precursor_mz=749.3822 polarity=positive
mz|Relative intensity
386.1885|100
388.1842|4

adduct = [2M+Na]+
neutral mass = 363.1980
formula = C19H29N3O2S
rdbe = 7
instrument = Bruker timsTOF Pro 2
collision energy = 20 eV
ccs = 271.9
